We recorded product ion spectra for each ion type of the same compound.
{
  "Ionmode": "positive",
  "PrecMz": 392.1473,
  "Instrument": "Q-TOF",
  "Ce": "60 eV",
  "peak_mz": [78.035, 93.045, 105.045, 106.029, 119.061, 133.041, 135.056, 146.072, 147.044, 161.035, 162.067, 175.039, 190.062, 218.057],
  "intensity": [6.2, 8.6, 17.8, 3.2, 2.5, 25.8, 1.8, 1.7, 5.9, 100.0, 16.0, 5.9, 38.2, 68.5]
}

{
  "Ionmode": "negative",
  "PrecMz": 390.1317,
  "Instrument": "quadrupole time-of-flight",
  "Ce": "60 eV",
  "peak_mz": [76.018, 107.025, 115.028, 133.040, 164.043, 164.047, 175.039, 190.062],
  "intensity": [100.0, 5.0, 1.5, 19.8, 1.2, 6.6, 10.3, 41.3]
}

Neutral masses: 391.1400 from 392.1473 as [M+H]+; 391.1390 from 390.1317 as [M-H]-.
formula	C19H17N7O3
fragments	from the [M+H]+ precursor, 218.057 C10H8N3O3+, 190.062 C9H8N3O2+, 162.067 C8H8N3O+, 161.035 C8H5N2O2+
smiles	Cn1cnc(-c2cccc(NC(=O)c3cnc4c(c3)c(=O)n(C)c(=O)n4C)c2)n1
